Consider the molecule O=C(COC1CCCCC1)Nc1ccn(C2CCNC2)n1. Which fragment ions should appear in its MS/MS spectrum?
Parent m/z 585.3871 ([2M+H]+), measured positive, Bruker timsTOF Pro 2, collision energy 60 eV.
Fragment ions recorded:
293.198 (42, C15H25N4O2+), 211.122 (29), 211.118 (100, C9H15N4O2+), 163.098 (5, C8H11N4+), 142.060 (19, C5H8N3O2+), 83.087 (9, C6H11+), 70.066 (17, C4H8N+)
